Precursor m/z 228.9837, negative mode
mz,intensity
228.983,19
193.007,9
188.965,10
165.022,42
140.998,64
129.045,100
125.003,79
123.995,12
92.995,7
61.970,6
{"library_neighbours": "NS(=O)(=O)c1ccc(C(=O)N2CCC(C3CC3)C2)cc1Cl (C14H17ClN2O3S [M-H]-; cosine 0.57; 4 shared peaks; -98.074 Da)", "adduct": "[M-H]-", "formula": "C8H7ClN2O2S", "fragments": "165.022 C8H6ClN2-; 129.045 C8H5N2-; 125.003 C6H4ClN-", "class": "Organoheterocyclic compounds > Thiadiazines > Benzothiadiazines", "smiles": "CC1=NS(=O)(=O)c2cc(Cl)ccc2N1", "name": "diazoxide", "instrument": "Orbitrap ID-X", "collision_energy": "NCE 60%"}
